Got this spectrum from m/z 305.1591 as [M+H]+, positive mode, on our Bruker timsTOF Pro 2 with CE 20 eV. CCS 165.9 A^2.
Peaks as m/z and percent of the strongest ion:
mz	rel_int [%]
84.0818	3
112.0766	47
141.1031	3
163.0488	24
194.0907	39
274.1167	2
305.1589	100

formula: C13H19F3N4O
smiles: C(F)(F)(F)c1nn(C)cc1CN(C)C(=O)C1CCNCC1
name: N-methyl-N-{[1-methyl-3-(trifluoromethyl)-1H-pyrazol-4-yl]methyl}piperidine-4-carboxamide
